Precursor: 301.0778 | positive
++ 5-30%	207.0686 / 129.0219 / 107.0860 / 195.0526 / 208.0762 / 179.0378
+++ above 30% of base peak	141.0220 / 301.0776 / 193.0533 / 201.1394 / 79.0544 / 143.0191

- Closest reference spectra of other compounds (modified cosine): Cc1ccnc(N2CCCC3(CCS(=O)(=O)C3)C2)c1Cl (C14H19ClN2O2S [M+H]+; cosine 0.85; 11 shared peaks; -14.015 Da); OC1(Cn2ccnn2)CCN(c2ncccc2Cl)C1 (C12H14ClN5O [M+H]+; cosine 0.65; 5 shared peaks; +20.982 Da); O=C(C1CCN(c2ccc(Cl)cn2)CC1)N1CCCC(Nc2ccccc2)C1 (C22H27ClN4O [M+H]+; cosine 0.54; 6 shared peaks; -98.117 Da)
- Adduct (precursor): [M+H]+
- MONOISOTOPIC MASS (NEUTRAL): 300.0699
- Neutral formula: C13H17ClN2O2S
- Assigned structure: O=S1(=O)CCC2(CCCN(c3ncccc3Cl)C2)C1
- Instrument: Bruker timsTOF Pro 2
- Which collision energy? 40 eV
- Collision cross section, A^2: 158.7
